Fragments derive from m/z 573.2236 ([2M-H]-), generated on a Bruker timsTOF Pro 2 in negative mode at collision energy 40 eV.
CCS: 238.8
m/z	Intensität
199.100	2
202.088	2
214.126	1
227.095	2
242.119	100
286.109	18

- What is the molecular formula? C16H17NO4
- Structure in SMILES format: Cc1ccc(C)c(CN(C)C(=O)c2cc(C(=O)O)co2)c1
